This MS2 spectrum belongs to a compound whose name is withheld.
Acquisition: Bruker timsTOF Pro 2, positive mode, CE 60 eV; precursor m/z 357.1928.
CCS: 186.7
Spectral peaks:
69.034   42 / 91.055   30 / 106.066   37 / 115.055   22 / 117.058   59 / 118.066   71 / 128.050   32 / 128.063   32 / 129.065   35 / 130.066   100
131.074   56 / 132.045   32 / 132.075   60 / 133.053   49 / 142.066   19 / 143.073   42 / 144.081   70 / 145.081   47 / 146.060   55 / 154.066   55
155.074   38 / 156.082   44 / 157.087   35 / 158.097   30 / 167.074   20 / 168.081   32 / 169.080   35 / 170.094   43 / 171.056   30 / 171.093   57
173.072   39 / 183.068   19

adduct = [M+H]+
formula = C19H24N4O3
smiles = CCOC1COCC1n1cc(C(=O)N2c3ccccc3CC2(C)C)nn1
name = 1-{1-[(3R,4S)-4-ethoxyoxolan-3-yl]-1H-1,2,3-triazole-4-carbonyl}-2,2-dimethyl-2,3-dihydro-1H-indole
